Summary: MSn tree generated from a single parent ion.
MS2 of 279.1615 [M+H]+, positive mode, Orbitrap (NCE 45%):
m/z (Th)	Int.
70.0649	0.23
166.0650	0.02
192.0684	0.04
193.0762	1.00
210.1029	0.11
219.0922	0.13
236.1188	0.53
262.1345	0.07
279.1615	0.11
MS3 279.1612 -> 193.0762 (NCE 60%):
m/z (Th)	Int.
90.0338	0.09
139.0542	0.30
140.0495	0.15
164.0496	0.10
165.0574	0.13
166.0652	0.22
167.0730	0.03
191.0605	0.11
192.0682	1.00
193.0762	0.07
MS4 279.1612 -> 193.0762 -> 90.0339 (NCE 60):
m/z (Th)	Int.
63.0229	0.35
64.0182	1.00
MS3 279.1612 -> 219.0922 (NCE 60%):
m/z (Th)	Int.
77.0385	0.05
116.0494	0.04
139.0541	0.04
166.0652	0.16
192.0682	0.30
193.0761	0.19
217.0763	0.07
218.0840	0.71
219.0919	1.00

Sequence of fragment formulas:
C17H19N4+ -(C4H10N2)-> C13H9N2+ -(C7H5N)-> C6H4N+
C17H19N4+ -(C2H8N2)-> C15H11N2+
Formula: C17H18N4
Smiles: c1ccc2c(c1)N=C(N1CCNCC1)c1ccccc1N2
Name: DREADD agonist 21
